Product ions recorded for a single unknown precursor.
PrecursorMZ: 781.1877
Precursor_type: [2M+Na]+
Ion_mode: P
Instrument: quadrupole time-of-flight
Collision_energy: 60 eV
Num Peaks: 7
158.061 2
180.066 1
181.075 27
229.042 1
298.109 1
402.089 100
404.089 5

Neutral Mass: 379.0991
Precursor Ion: C40H34N6NaO6S2+
Formula: C20H17N3O3S
Groups: sulfone, benzene ring, imidazole
Smiles: c1cccc(-c2cc(CS(=O)(=O)c3nccn3-c3cccc(C)c3)no2)c1
